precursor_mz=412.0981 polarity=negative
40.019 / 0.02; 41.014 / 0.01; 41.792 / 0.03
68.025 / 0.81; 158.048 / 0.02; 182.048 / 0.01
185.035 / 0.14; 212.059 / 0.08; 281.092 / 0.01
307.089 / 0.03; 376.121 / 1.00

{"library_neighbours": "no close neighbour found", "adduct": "[M+Cl]-", "neutral_mass": "377.1288", "formula": "C20H16FN5O2", "neutral_losses": "ClH (hydrogen chloride) to 376.121", "rdbe": "15", "smiles": "O=C(CCn1ccnn1)Nc1ccc(Oc2ccc(F)cc2)c2ccncc12", "instrument": "Orbitrap ID-X, MSn scans merged into one pseudo-MS2", "collision_energy": "merged NCE 15/20/40/60"}
